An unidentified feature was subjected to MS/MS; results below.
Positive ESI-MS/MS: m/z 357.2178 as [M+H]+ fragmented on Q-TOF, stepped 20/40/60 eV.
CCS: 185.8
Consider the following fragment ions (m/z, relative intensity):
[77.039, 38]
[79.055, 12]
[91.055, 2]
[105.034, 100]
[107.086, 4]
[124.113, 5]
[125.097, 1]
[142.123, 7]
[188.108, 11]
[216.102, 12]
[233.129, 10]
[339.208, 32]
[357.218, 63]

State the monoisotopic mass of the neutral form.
356.2100
Precursor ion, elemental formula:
C21H29N2O3+
Which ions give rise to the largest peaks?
339.208 C21H27N2O2+, 216.102 C13H14NO2+, 105.034 C7H5O+, 79.055 C6H7+, 77.039 C6H5+
m/z 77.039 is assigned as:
C6H5+
Class-specific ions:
105.034 = benzoyl, 77.039 = phenyl
What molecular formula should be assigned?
C21H28N2O3
Any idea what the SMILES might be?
O=C(c1ccccc1)N1CCC(C(=O)N2CCC(O)C23CCCC3)CC1
